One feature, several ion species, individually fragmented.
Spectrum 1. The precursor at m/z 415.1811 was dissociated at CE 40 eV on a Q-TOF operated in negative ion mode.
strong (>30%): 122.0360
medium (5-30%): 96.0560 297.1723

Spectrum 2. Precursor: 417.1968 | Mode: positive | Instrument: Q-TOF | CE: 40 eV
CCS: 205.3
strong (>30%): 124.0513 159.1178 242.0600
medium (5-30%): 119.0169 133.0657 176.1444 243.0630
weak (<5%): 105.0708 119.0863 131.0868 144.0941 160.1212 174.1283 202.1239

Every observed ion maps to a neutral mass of 416.1884 from 415.1811 as [M-H]-, 416.1895 from 417.1968 as [M+H]+.
1. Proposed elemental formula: C21H28N4O3S
2. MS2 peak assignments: from the [M+H]+ precursor, 202.1239 C13H16NO+; 176.1444 C12H18N+; 159.1178 C12H15+; 124.0513 C5H6N3O+; 119.0169 C4H7O2S+
3. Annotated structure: Cc1cc(C)cc(C2CCN(C(=O)Nc3cc(C)nn3C3CCS(=O)(=O)C3)C2)c1
